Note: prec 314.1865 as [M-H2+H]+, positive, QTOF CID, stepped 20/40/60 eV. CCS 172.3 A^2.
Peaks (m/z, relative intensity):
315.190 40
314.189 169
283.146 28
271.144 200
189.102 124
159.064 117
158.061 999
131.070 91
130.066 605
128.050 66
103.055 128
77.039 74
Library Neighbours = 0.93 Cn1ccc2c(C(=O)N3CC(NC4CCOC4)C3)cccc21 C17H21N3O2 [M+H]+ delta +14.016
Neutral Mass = 315.1947
Formula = C18H25N3O2
Fragments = 271.144 C16H19N2O2+; 189.102 C11H13N2O+; 158.061 C10H8NO+; 130.066 C9H8N+; 77.039 C6H5+
Smiles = CN(C)C1(CNC(=O)c2cccc3c2ccn3C)CCOCC1
